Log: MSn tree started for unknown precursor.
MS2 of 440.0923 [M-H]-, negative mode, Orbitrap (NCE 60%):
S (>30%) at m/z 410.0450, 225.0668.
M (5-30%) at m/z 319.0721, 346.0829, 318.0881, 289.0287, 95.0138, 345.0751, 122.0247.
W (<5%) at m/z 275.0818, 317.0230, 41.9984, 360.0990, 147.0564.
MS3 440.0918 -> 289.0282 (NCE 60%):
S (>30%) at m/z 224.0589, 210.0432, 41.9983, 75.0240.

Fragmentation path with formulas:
C21H18N3O6S- -(C8H9NO2)-> C13H9N2O4S-
Question: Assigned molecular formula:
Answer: C21H19N3O6S
Question: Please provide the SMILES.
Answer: COc1ccc(OC)c(NS(=O)(=O)c2ccc3c(c2)C(=O)N(C)c2ncccc2O3)c1
